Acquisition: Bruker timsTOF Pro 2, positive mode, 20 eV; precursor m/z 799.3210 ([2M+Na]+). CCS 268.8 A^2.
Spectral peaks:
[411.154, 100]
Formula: C21H20N6O2
Rdbe: 15
